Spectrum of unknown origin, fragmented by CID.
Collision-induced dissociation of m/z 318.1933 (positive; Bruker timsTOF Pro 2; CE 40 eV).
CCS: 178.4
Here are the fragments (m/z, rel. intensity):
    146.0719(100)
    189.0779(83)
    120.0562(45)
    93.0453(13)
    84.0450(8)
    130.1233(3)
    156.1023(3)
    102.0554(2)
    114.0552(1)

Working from [M+H]+: M = 318.1933 - 1.0073 = 317.1860 Da.
Filtering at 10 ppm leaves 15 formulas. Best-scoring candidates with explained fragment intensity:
C13H24FN5O3 -0.9 ppm, 100%
C14H28N3O3P -2.5 ppm, 44%
C16H23N5O2 +2.7 ppm, 100%
C11H24ClN9 +5.4 ppm, 41%
Fragment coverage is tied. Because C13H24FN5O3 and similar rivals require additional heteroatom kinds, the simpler C16H23N5O2 is chosen (+2.7 ppm; RDBE 8).
Given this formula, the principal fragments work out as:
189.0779 C9H9N4O+, loss of C7H15NO
146.0719 C8H8N3+, loss of C8H16N2O2
130.1233 C7H16NO+, loss of C9H8N4O
120.0562 C6H6N3+, loss of C10H18N2O2
93.0453 C5H5N2+, loss of C11H19N3O2
84.0450 C4H6NO+, loss of C12H18N4O
Fragment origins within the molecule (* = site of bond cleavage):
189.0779 *C(=O)NC(C)c1nnc2ccccn12
146.0719 *C(C)c1nnc2ccccn12
130.1233 *N1CC(C)OCC1CC
120.0562 *c1nnc2ccccn12
On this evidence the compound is 5-ethyl-2-methyl-N-(1-{[1,2,4]triazolo[4,3-a]pyridin-3-yl}ethyl)morpholine-4-carboxamide (C16H23N5O2), SMILES c1cccn2c(C(C)NC(=O)N3CC(C)OCC3CC)nnc12.
